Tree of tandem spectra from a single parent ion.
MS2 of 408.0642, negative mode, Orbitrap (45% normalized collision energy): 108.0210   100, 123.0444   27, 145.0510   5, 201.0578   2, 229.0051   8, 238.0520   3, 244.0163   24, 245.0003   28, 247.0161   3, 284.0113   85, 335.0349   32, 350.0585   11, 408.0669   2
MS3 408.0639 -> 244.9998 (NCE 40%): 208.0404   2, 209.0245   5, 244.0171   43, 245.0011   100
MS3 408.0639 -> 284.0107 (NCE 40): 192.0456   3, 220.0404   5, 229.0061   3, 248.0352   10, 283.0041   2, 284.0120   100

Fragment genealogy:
C22H15ClNO5- -(C7H8O2)-> C15H7ClNO3-
- Which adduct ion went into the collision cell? [M-H]-
- Which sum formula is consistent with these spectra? C22H16ClNO5
- Structural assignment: COc1ccc(OCC(=O)Nc2ccc3c(=O)c4cccc(Cl)c4oc3c2)cc1
